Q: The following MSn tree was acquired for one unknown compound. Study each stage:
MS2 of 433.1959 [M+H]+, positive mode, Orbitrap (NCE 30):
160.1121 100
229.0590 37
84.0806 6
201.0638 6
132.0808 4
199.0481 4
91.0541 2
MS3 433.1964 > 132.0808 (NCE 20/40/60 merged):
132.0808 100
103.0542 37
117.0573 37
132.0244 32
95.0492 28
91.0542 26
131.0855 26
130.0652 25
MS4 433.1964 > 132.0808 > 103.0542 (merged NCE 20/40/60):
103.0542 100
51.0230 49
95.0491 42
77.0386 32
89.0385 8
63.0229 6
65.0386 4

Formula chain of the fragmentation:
C21H24F3N6O+ -(C12H14F3N5O)-> C9H10N+ -(CH3N)-> C8H7+
formula	C21H23F3N6O
smiles	c1ccccc1C1NCCCC1NCc1cc(-n2nnnc2C(F)(F)F)ccc1OC
name	Vofopitant
